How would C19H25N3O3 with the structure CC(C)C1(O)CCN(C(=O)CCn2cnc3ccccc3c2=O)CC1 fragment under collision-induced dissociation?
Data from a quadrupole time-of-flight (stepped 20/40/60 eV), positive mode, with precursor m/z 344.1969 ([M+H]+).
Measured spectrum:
{"mz_array": [126.1288,147.0564,180.1394,198.1498,201.0669,326.1867,344.1969], "intensity_array": [0.191,0.475,0.173,0.959,1.000,0.393,0.850]}
